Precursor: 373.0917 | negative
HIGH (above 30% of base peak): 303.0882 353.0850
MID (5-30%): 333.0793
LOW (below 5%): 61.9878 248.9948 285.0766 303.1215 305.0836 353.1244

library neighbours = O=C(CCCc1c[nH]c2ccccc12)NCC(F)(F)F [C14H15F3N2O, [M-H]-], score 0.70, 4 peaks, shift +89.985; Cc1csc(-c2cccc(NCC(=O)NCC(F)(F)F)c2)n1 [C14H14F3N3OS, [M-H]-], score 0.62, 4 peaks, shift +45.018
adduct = [M-H]-
formula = C18H13F3N4O2
precursor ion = C18H12F3N4O2-
fragments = 353.0850 C18H11F2N4O2-, 333.0793 C18H10FN4O2-, 303.0882 C17H11N4O2-
smiles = n1cccnc1Nc1cccc(C(=O)Nc2ccc(OC(F)F)cc2F)c1
instrument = Orbitrap ID-X
collision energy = 30% (normalized)
